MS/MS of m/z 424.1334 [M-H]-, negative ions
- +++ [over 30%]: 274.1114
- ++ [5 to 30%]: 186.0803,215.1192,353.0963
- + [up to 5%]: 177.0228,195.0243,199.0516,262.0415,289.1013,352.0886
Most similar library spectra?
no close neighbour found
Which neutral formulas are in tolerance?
C14H24F5N3O4S (-0.2 ppm), C22H23N3O4S (-0.6 ppm), C17H26F2NO7P (-1.9 ppm), C15H23N9O2S2 (-2.2 ppm); 189 CHNOPSFCl formulas within 10 ppm
Write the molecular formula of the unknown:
C22H23N3O4S
Report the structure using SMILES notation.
c1cc(S(C)(=O)=O)ccc1-c1noc(C2CC(=O)N(CC)C2c2cccc(C)c2)n1
Which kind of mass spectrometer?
Bruker timsTOF Pro 2
Energy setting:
40 eV
CCS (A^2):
210.8
